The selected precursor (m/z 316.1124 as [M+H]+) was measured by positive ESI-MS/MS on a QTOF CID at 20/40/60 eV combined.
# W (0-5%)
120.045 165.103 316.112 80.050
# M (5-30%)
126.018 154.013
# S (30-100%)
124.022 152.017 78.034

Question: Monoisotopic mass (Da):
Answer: 315.1041
Question: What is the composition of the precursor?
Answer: C16H18N3O2S+
Question: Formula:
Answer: C16H17N3O2S
Question: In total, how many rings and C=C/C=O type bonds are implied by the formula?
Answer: 10
Question: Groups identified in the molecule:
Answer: amide; thioether; benzene ring; pyridine
Question: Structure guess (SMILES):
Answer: CN(C)C(=O)c1ccc(NC(=O)CSc2ccccn2)cc1
Question: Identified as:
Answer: N,N-dimethyl-4-[2-(pyridin-2-ylsulfanyl)acetamido]benzamide
